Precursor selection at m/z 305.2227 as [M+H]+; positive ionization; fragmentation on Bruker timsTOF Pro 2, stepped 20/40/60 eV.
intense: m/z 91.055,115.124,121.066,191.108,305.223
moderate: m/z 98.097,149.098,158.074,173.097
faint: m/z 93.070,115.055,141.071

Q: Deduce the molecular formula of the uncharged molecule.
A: C18H28N2O2
Q: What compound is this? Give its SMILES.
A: COc1ccccc1CC(C)CC(=O)N1CC(C)NC(C)C1
